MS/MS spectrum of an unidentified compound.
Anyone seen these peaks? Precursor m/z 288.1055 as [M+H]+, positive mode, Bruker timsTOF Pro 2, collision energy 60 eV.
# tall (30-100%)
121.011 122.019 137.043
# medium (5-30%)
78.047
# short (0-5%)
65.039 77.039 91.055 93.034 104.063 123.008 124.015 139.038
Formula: C16H17NO2S
Groups: amide, phenol, thioether, benzene ring
Smiles: CSc1ccc(CN(C)C(=O)c2ccccc2O)cc1
